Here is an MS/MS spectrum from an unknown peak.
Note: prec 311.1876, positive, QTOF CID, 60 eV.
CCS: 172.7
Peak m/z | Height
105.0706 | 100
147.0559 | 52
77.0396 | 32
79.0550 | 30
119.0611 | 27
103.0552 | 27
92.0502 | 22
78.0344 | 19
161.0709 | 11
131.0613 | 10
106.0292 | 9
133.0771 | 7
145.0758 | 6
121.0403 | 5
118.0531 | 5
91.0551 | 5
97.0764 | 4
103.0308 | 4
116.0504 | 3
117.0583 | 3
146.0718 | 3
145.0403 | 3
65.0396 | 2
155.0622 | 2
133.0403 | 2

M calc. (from [M+H]+): 311.1876 - 1.0073 = 310.1803 Da
We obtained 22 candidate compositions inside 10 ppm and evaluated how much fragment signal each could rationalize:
C15H23FN4O2 -0.6 ppm, 99%
C16H27N2O2P -2.2 ppm, 99%
C18H22N4O +3.1 ppm, 99%
Equal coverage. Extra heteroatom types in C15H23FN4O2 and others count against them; C18H22N4O stands (+3.1 ppm, RDBE 10).
Assign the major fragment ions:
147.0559 C8H7N2O+, loss of C10H16N2
119.0611 C7H7N2+, loss of C11H16N2O
105.0706 C8H9+, loss of C10H14N4O
79.0550 C6H7+, loss of C12H16N4O
77.0396 C6H5+, loss of C12H18N4O; phenyl
Fragments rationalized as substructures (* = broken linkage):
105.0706 *CCc1ccccc1
79.0550 *c1ccccc1
77.0396 *c1ccccc1
Structure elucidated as NC(=O)c1cccnc1N1CCN(CCc2ccccc2)CC1; its formula is C18H22N4O.
